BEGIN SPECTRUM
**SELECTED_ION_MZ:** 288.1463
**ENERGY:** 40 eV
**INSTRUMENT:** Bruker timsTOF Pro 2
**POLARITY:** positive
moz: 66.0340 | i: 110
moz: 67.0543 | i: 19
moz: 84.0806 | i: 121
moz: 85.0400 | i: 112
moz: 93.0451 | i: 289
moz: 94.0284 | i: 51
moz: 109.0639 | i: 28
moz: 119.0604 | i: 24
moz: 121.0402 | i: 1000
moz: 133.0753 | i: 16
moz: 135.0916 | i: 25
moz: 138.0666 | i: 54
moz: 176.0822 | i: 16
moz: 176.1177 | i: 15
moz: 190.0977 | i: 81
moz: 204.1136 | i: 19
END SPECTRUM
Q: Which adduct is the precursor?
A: [M+H]+
Q: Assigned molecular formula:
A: C14H17N5O2
Q: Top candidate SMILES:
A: Cc1ncncc1C(=O)NC1CCCC1Oc1cn[nH]c1
